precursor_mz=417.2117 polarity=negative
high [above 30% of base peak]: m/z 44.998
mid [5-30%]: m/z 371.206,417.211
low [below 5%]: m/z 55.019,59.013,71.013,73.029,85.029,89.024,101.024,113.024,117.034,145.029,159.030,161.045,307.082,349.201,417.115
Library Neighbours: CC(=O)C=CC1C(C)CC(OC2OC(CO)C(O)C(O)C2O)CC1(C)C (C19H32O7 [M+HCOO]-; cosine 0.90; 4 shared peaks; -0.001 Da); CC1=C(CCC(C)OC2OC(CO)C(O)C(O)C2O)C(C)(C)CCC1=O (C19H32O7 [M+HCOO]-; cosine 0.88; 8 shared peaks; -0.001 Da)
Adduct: [M+HCOO]-
Neutral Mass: 372.2148
Candidate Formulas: C20H31ClF2N2 (-2.4 ppm), C21H26F2N4 (+2.5 ppm), C17H31F3O5 (+3.1 ppm), C19H32O7 (-3.5 ppm), C16H32F3N2O2P (-5.0 ppm); 25 CHNOPSFCl formulas within 5 ppm
Formula: C19H32O7
Precursor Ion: C20H33O9-
Diagnostic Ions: 113.024 = hexuronic-acid or hexose ring fragment; 59.013 = acetate or sugar cross-ring ion
Class: Fatty acyl glycosides
Np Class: Terpenoids > Apocarotenoids
Smiles: CC1=CC(=O)CC(C)(C)C1CCC(C)OC1OC(CO)C(O)C(O)C1O
Name: 3,5,5-Trimethyl-4-[3-(beta-D-glucopyranosyloxy)butyl]-2-cyclohexene-1-one
Reported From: Epimedium sagittatum, Epimedium grandiflorum
Instrument: Orbitrap ID-X
Collision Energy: stepped or merged NCE 20/30/60
